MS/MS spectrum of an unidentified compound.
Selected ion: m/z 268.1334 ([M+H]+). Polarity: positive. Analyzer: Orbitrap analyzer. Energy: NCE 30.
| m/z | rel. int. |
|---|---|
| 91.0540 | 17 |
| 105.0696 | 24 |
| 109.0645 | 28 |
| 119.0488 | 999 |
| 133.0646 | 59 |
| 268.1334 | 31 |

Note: [M+H]+ assumed; M = 268.1334 - 1.0073 = 267.1261 Da.
Within 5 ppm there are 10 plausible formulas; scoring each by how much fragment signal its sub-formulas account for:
C17H17NO2 +0.7 ppm, 100%
C7H15F2N7O2 +2.2 ppm, 98%
C14H18FNO3 -3.5 ppm, 100%
C12H18ClN5 +3.9 ppm, 9%
Rather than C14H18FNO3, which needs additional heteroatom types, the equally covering C17H17NO2 is selected (+0.7 ppm, RDBE 10).
Product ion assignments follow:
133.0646 C9H9O+, loss of C8H9NO
119.0488 C8H7O+, loss of C9H11NO
Annotation: Cc1cccc(C(=O)NC2COc3ccccc3C2)c1, C17H17NO2
